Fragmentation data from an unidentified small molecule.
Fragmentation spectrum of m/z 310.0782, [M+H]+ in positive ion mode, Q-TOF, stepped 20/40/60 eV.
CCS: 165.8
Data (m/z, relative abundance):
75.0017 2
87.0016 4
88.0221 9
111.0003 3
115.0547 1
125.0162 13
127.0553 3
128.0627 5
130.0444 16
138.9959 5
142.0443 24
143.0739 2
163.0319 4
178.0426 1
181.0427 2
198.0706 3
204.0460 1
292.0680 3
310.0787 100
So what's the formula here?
C14H16ClN3OS
Structure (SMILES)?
N1(c2nc(CC)ns2)CCC(O)C1c1ccc(Cl)cc1
Identity:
rac-(2R,3R)-2-(4-chlorophenyl)-1-(3-ethyl-1,2,4-thiadiazol-5-yl)pyrrolidin-3-ol
